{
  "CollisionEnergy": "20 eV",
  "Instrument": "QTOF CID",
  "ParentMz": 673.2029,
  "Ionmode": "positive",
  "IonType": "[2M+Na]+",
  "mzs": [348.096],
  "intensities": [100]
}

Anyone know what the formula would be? C17H15N3O4
Assign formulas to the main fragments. 348.096 C17H15N3NaO4+
